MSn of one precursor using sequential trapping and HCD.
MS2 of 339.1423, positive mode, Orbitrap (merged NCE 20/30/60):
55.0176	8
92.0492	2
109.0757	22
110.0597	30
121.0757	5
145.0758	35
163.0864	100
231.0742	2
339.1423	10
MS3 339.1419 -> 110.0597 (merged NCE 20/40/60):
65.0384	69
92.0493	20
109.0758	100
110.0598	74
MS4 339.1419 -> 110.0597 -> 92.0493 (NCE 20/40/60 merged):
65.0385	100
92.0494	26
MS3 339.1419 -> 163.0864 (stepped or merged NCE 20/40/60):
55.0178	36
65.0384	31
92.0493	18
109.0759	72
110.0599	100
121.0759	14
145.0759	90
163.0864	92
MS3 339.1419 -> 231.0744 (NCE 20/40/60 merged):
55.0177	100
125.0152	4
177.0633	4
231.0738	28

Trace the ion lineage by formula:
C16H18F3N4O+ -(C7H7F3N2)-> C9H11N2O+
C16H18F3N4O+ -(C6H8N2)-> C10H10F3N2O+
1. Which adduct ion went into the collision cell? [M+H]+
2. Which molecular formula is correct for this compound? C16H17F3N4O
3. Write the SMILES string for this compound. Cc1ccnc(NC(=O)CCn2nc(C(F)(F)F)cc2C2CC2)c1
4. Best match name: 3-[5-cyclopropyl-3-(trifluoromethyl)-1H-pyrazol-1-yl]-N-(4-methyl-2-pyridinyl)propanamide
